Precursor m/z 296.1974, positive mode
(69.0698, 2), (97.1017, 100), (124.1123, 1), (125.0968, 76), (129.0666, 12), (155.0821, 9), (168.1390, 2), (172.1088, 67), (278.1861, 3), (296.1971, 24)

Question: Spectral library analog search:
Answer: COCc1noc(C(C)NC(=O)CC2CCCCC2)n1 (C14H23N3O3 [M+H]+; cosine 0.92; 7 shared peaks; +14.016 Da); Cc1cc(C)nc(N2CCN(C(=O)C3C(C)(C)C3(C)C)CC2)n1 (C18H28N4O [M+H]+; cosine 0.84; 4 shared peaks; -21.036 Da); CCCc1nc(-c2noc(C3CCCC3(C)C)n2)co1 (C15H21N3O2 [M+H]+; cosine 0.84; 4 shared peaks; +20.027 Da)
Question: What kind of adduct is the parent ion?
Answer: [M+H]+
Question: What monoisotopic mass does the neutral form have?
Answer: 295.1896
Question: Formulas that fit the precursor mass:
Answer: C8H25N9OS (-0.5 ppm), C15H25N3O3 (+1.8 ppm), C13H30NO4P (-3.8 ppm), C14H30ClNO3 (-4.4 ppm); 13 CHNOPSFCl formulas within 10 ppm
Question: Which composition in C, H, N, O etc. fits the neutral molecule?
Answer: C15H25N3O3
Question: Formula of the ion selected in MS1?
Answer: C15H26N3O3+
Question: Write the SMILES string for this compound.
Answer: COCCc1noc(C(C)NC(=O)CC2CCCCC2)n1
Question: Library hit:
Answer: 2-cyclohexyl-N-{1-[3-(2-methoxyethyl)-1,2,4-oxadiazol-5-yl]ethyl}acetamide
Question: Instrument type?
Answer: Bruker timsTOF Pro 2
Question: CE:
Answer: 20 eV
Question: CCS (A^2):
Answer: 172.0
